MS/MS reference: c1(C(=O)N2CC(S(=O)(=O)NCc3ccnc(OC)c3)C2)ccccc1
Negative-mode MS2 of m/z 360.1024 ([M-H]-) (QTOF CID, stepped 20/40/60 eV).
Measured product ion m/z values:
Minor: 133.0659, 296.1409
Intermediate: 63.9628, 64.9709, 77.0402, 93.0226, 108.0460, 163.0870, 201.0344
Dominant: 120.0459, 160.0771, 360.1034
